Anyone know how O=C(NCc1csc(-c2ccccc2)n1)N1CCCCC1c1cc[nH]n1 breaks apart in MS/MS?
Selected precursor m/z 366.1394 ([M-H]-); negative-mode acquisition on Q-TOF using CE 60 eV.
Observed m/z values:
strong (>30%): 150.104
medium (5-30%): 67.030 93.046 148.088
weak (<5%): 106.054 120.057
Collision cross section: 203.6
